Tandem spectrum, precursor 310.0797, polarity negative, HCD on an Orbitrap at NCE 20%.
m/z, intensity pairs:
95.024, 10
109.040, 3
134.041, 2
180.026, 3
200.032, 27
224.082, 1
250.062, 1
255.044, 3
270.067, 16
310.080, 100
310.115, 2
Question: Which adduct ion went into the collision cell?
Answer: [M-H]-
Question: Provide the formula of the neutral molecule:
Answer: C14H12F3N3O2
Question: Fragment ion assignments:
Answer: 270.067 C14H9FN3O2-, 109.040 C5H5N2O-, 95.024 C4H3N2O-
Question: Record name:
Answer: 2-METHOXY-N-{[2-(TRIFLUOROMETHYL)PHENYL]METHYL}PYRIMIDINE-5-CARBOXAMIDE
Question: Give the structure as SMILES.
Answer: c1nc(OC)ncc1C(=O)NCc1ccccc1C(F)(F)F
